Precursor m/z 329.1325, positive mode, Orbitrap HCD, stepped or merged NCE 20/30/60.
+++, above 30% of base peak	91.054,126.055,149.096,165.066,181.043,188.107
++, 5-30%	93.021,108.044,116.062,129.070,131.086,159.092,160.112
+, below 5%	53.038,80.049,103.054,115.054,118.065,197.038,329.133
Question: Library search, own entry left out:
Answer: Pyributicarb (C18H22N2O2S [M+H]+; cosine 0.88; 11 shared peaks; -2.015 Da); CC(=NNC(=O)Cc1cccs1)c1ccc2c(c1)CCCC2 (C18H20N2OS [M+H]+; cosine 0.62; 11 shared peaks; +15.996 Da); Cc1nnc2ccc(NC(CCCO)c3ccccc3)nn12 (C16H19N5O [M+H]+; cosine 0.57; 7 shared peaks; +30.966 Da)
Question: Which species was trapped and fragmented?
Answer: [M+H]+
Question: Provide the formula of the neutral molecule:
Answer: C18H20N2O2S
Question: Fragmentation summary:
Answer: 181.043 C8H9N2OS+, 149.096 C10H13O+, 131.086 C10H11+, 129.070 C10H9+, 116.062 C9H8+, 108.044 C6H6NO+, 93.021 C5H3NO+, 91.054 C7H7+
Question: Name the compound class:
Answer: Benzenoids / Tetralins
Question: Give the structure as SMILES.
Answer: COc1cccc(N(C)C(=S)Oc2ccc3c(c2)CCCC3)n1
Question: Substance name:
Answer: Liranaftate
